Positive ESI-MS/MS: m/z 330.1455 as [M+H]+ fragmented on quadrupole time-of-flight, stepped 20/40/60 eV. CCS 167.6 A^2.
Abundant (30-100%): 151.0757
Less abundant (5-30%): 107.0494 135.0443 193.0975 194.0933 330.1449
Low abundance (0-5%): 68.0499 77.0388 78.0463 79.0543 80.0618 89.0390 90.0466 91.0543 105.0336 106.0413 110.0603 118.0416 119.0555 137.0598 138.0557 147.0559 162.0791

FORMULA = C17H19N3O4
DIAGNOSTIC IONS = 107.0494 = hydroxybenzyl, 91.0543 = benzyl/tropylium, 77.0388 = phenyl
SMILES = COc1ccc(Cc2noc(Cc3c(C)noc3C)n2)cc1OC
